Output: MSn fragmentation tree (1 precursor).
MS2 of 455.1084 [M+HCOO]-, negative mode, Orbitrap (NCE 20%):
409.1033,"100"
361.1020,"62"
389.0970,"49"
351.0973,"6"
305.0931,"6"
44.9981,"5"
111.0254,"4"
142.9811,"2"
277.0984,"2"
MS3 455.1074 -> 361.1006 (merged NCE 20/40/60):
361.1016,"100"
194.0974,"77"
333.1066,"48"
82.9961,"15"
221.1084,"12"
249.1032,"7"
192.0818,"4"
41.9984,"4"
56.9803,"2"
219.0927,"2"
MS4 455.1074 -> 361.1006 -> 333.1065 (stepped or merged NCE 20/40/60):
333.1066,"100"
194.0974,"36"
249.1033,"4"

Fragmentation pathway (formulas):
C23H20FN2O5S- -(C2H3FO3)-> C21H17N2O2S- -(CO)-> C20H17N2OS-
- Formula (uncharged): C22H19FN2O3S
- Translate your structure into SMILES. C1c2cc(NC(=O)COc3ccccc3F)ccc2CCN1C(=O)c1cccs1
